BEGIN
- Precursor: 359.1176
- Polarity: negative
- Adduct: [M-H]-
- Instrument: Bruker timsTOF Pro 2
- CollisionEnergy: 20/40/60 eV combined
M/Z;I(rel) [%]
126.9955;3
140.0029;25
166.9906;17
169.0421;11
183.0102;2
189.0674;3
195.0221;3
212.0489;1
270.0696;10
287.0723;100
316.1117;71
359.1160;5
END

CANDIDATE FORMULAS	C14H24ClF3N2OS (-0.3 ppm), C19H21ClN2O3 (+2.2 ppm), C14H27ClF2N2S2 (-6.5 ppm), C22H17FN2O2 (-7.0 ppm), C16H25ClN2O3S (-7.1 ppm); 100 CHNOPSFCl formulas within 10 ppm
FORMULA	C19H21ClN2O3
FRAGMENTS	316.1117 C18H19ClNO2-; 270.0696 C16H13ClNO-; 169.0421 C9H10ClO-; 166.9906 C8H4ClO2-; 140.0029 C7H5ClO-
SMILES	CCOc1c(Cl)cccc1CC(=O)NC(C)(C(N)=O)c1ccccc1
